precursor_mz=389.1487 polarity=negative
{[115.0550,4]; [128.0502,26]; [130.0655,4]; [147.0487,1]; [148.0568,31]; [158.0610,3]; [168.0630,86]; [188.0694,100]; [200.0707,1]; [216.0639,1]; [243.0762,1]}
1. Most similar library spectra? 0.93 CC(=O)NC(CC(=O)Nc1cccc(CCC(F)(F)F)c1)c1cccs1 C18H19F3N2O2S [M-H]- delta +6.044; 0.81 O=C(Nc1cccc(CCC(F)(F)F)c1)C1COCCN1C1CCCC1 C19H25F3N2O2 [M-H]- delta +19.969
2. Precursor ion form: [M-H]-
3. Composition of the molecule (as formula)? C21H21F3N2O2
4. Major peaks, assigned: 188.0694 C9H9F3N-, 168.0630 C9H8F2N-, 148.0568 C9H7FN-
5. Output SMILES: CC(=O)N1Cc2ccccc2CC1C(=O)Nc1cccc(CCC(F)(F)F)c1
6. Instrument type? Bruker timsTOF Pro 2
7. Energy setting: 60 eV
8. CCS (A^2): 196.3
